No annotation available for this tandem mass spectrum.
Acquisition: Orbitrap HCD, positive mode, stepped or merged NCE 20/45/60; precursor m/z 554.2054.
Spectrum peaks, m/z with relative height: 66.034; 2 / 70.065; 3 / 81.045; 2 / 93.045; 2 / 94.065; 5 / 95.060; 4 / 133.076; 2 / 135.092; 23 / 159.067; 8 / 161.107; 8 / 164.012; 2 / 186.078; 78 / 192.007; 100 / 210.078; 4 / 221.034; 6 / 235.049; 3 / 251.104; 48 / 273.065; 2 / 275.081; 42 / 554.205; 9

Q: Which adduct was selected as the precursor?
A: [M+H]+
Q: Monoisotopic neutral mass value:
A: 553.1962
Q: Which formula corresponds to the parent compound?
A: C26H23F4N9O
Q: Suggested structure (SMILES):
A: N#CCC1(n2cc(-c3ncnc4[nH]ccc34)cn2)CN(C2CCN(C(=O)c3ccnc(C(F)(F)F)c3F)CC2)C1
Q: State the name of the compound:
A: Itacitinib
